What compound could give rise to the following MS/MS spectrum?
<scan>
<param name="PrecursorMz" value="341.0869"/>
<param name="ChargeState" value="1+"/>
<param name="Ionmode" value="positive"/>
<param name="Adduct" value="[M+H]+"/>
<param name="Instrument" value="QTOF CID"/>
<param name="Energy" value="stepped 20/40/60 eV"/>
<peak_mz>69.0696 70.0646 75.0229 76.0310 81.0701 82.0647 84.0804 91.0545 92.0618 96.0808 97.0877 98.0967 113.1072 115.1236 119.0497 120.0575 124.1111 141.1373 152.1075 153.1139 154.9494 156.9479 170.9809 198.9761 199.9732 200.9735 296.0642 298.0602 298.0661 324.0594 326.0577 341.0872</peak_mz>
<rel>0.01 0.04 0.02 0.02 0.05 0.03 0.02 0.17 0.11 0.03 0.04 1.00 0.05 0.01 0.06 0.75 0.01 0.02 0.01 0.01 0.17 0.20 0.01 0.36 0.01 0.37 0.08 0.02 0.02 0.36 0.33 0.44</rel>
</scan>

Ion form [M+H]+; neutral M computed as 341.0869 - 1.0073 = 340.0796.
Allowing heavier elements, C15H21BrN2O2 fits at +2.9 ppm (RDBE 6).
Fragments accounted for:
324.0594 C15H19BrNO2+, loss of ammonia (H3N)
198.9761 C8H8BrO+, loss of C7H14N2O
154.9494 C6H4Br+, loss of C9H18N2O2
120.0575 C8H8O+, loss of C7H14BrN2O
98.0967 C6H12N+, loss of C9H10BrNO2
These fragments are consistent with 1-(4-amino-2-methylpiperidin-1-yl)-2-(3-bromophenoxy)propan-1-one, C15H21BrN2O2 (CC(Oc1cccc(Br)c1)C(=O)N1CCC(N)CC1C).
